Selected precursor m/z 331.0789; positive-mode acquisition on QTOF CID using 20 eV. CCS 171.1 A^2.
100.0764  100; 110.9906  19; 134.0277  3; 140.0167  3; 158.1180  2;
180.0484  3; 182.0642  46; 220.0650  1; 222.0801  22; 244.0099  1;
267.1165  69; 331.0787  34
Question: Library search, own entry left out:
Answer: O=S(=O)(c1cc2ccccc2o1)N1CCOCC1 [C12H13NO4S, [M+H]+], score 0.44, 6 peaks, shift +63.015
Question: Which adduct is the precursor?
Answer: [M+H]+
Question: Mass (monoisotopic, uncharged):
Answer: 330.0708
Question: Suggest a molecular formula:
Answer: C13H18N2O4S2
Question: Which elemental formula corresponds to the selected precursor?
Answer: C13H19N2O4S2+
Question: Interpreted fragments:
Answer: 182.0642 C9H12NOS+; 110.9906 C5H3OS+; 100.0764 C5H10NO+
Question: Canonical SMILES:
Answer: O=C(c1cccs1)N1CC(CS(=O)(=O)N2CCOCC2)C1
Question: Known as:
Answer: 4-{[1-(thiophene-2-carbonyl)azetidin-3-yl]methanesulfonyl}morpholine
